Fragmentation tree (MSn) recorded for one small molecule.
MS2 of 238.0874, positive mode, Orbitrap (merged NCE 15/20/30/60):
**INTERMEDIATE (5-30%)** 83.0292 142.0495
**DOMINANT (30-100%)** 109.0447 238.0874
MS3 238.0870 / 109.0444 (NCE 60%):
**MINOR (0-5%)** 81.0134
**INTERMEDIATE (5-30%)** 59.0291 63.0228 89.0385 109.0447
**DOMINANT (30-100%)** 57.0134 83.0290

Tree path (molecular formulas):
C12H13FNO3+, minus C5H7NO3 gives C7H6F+
Question: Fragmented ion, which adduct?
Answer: [M+H]+
Question: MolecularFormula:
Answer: C12H12FNO3
Question: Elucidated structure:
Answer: OC(=O)C1CC(=O)N(Cc2ccccc2F)C1
